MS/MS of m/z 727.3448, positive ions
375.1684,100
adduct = [2M+Na]+
formula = C21H24N2O3
fragments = 375.1684 C21H24N2NaO3+
instrument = Bruker timsTOF Pro 2
collision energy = 40 eV
ccs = 262.0
